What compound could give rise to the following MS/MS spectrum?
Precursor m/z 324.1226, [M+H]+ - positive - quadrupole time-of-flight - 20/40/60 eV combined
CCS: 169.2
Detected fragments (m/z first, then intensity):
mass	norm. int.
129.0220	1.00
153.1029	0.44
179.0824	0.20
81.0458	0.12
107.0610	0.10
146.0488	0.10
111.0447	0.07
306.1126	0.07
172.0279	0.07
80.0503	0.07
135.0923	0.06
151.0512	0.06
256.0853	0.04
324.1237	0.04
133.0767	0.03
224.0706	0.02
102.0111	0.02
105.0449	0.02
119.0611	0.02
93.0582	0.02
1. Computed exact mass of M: 323.1149
2. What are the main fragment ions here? 179.0824 C9H11N2O2+; 153.1029 C8H13N2O+; 129.0220 C5H6ClN2+
3. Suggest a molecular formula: C14H18ClN5O2
4. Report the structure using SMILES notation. Cn1cc(Cl)c(CNC(=O)C2CCCOC2c2cn[nH]c2)n1
